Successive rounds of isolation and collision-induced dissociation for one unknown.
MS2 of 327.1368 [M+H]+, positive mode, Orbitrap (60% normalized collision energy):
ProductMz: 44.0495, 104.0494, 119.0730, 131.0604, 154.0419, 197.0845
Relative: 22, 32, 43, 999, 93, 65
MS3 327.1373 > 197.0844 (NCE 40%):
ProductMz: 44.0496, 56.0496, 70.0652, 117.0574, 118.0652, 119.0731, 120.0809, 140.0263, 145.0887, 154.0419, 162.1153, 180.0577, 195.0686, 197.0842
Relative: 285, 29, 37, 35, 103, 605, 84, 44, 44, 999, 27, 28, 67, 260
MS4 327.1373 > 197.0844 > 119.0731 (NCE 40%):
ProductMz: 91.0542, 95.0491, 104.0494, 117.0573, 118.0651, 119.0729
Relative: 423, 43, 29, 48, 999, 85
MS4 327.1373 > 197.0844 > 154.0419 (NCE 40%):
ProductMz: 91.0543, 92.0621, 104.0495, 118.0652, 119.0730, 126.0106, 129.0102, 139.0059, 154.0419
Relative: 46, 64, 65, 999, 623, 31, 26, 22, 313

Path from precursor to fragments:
C18H20ClN4+ -(C8H6N2)-> C10H14ClN2+ -(C2H5ClN)-> C8H9N+
C18H20ClN4+ -(C8H6N2)-> C10H14ClN2+ -(C2H5N)-> C8H9ClN+
Question: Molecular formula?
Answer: C18H19ClN4
Question: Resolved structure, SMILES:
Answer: Clc1ccc(N2CCN(Cc3c[nH]c4ncccc34)CC2)cc1
